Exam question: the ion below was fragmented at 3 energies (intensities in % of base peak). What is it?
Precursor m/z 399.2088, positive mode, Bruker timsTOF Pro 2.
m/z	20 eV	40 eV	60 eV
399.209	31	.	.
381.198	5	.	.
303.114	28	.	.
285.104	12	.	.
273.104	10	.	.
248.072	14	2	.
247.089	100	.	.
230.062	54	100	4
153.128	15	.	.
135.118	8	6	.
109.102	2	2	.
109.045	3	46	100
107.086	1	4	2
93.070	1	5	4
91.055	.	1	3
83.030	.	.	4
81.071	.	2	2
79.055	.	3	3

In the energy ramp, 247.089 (C13H12FN2O2+) starts as the base peak and 109.045 (C7H6F+) ends as it.
What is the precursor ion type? [M+H]+
State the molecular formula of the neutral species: C23H27FN2O3
Propose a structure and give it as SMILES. O=C(NC1CCOC2(CCCCC2)C1)c1cccnc1OCc1ccccc1F
Exam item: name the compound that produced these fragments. 2-[(2-fluorophenyl)methoxy]-N-{1-oxaspiro[5.5]undecan-4-yl}pyridine-3-carboxamide
